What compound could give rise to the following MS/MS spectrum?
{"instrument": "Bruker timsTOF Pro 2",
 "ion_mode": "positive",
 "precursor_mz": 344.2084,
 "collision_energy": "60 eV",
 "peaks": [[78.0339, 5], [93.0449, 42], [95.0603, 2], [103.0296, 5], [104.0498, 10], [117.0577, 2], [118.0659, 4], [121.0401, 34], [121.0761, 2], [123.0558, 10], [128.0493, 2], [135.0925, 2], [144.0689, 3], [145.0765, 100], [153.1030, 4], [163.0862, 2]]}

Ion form [M+H]+; neutral M computed as 344.2084 - 1.0073 = 343.2011.
Only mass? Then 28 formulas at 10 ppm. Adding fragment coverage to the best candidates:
C18H25N5O2 +0.9 ppm, 100%
C15H26FN5O3 -2.5 ppm, 53%
C16H24F3N5 +8.0 ppm, 78%
C13H23F2N9 -9.7 ppm, 78%
Unlike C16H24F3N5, C18H25N5O2 can explain m/z 153.1030, namely as C8H13N2O+.
best_formula=C18H25N5O2 ppm_error=+0.9 rdbe=9
Can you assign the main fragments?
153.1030 C8H13N2O+, loss of C10H13N3O
145.0765 C9H9N2+, loss of C9H17N3O2
123.0558 C6H7N2O+, loss of C12H19N3O
121.0401 C6H5N2O+, loss of C12H21N3O
118.0659 C8H8N+, loss of C10H18N4O2
104.0498 C7H6N+, loss of C11H20N4O2
103.0296 C6H3N2+, loss of C12H23N3O2
93.0449 C5H5N2+, loss of C13H21N3O2
78.0339 C5H4N+, loss of C13H22N4O2
Interpreted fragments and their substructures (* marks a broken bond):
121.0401 *Nc1ncccc1C(*)=O
78.0339 *c1cccnc1*
It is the C18H25N5O2 compound drawn as CC(C)Nc1ncccc1C(=O)N1CC(CO)C(c2cnn(C)c2)C1.
